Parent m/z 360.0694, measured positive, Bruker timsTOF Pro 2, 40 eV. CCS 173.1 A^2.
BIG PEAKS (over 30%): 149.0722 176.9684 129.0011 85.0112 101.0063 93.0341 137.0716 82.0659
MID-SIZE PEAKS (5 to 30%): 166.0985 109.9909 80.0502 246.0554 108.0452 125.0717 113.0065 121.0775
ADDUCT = [M+H]+
FORMULA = C13H17N3O5S2
SMILES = COc1ccsc1S(=O)(=O)NCC1CCC(c2nc(C)no2)O1
